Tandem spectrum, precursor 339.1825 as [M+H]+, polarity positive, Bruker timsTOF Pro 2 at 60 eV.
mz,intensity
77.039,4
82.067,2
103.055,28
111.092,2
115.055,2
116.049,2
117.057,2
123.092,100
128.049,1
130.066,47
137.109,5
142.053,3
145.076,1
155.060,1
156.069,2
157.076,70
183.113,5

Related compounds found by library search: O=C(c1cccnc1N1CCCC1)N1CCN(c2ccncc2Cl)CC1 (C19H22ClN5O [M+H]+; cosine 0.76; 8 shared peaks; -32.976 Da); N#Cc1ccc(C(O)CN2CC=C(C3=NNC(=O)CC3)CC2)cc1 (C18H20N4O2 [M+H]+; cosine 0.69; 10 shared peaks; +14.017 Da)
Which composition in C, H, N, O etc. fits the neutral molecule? C19H22N4O2
Identify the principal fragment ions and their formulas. 183.113 C9H15N2O2+; 157.076 C10H9N2+; 137.109 C8H13N2+; 123.092 C7H11N2+; 103.055 C8H7+
Diagnostic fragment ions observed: 77.039 = phenyl
Which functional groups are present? ester, benzene ring, imidazole, pyrazole
Deduced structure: Cc1nn(C)c(C)c1CCC(=O)OCc1ccc(-c2c[nH]cn2)cc1
